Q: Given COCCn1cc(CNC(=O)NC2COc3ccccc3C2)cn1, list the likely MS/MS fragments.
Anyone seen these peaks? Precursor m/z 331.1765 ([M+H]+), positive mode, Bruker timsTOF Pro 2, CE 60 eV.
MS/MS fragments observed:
**above 30% of base peak** 81.045 [C4H5N2+], 95.061 [C5H7N2+], 107.061 [C6H7N2+]
**5-30%** 68.051 [C4H6N+], 69.046 [C3H5N2+], 77.039 [C6H5+], 80.050 [C5H6N+], 105.070 [C8H9+], 109.077 [C6H9N2+], 127.087 [C6H11N2O+], 133.065 [C9H9O+], 139.087 [C7H11N2O+], 150.066 [C7H8N3O+]
**below 5%** 78.034 [C5H4N+], 79.055 [C6H7+], 103.055 [C8H7+]
Ion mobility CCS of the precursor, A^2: 186.2
